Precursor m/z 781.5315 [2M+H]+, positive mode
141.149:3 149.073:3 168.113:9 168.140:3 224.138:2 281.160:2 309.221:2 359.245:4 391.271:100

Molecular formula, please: C21H34N4O3
Resolved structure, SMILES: c1cnc(C2C(C(=O)N(C)C3CCC(C)(C)CC3)CC(=O)N2CCOC)n1C
Instrument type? Bruker timsTOF Pro 2
Energy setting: 20/40/60 eV combined
Collision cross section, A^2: 289.6
